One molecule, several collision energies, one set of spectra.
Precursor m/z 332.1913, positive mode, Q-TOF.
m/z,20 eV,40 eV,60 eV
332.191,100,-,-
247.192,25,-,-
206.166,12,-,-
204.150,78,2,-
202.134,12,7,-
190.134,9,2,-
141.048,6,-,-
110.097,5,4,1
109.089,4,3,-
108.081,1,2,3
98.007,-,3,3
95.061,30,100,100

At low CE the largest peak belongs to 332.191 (C17H26N5S+); by high CE, 95.061 (C5H7N2+) is largest.
ADDUCT	[M+H]+
FRAGMENTS	247.192 C14H23N4+, 206.166 C12H20N3+, 204.150 C12H18N3+, 202.134 C12H16N3+, 95.061 C5H7N2+
FORMULA	C17H25N5S
SMILES	CN(Cc1nccs1)C1CC12CCN(Cc1ccnn1C)CC2
